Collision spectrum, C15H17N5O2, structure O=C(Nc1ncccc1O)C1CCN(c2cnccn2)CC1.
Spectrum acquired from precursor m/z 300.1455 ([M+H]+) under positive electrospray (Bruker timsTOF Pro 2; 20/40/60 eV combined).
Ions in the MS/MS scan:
[
79.0303 5 C4H3N2+;
108.0567 43 C5H6N3+;
111.0564 38 C5H7N2O+;
134.0722 14 C7H8N3+;
162.1035 35 C9H12N3+;
172.0879 6 C10H10N3+;
190.0985 100 C10H12N3O+;
300.1464 26 C15H18N5O2+
]
